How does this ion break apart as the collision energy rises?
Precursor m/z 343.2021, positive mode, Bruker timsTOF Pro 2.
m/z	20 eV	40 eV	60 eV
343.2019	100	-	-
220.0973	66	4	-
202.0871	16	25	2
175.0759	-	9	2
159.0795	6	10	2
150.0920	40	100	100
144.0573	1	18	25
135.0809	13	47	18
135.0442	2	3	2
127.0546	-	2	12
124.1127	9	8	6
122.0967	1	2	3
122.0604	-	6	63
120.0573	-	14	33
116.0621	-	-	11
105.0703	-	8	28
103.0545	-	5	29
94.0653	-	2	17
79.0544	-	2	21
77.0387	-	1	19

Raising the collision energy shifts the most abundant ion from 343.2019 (C20H27N2O3+) to 150.0920 (C9H12NO+).
- Adduct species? [M+H]+
- Top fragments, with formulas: 220.0973 C12H14NO3+, 202.0871 C12H12NO2+, 150.0920 C9H12NO+, 144.0573 C10H8O+, 135.0809 C9H11O+, 127.0546 C10H7+, 122.0604 C7H8NO+, 120.0573 C8H8O+
- Which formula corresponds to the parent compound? C20H26N2O3
- Structure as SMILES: CCn1c(C)cc(C(=O)N2CC(O)CC2c2cccc(OC)c2)c1C
